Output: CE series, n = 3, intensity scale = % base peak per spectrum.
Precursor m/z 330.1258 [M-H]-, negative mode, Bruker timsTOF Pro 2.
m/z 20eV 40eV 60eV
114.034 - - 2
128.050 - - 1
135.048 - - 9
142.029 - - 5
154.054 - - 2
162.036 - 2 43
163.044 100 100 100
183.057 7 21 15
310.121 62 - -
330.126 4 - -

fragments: 310.121 C17H16N3O3-; 163.044 C9H6FNO-; 162.036 C9H5FNO-
formula: C17H18FN3O3
smiles: Cc1cc2c(F)c(OCc3nnc(C4CCCOC4)o3)ccc2[nH]1
